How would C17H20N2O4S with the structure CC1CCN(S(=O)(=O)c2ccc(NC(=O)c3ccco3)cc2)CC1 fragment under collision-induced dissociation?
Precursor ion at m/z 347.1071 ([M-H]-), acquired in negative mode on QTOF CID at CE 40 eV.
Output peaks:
67.020 Th, 4 [C4H3O-]
117.022 Th, 11 [C7H3NO-]
118.030 Th, 3 [C7H4NO-]
155.004 Th, 2 [C6H5NO2S-]
180.984 Th, 2
181.993 Th, 6 [C7H4NO3S-]
185.049 Th, 100 [C11H7NO2-]
201.044 Th, 13
253.101 Th, 4 [C12H17N2O2S-]
279.081 Th, 7 [C13H15N2O3S-]
347.108 Th, 11 [C17H19N2O4S-]
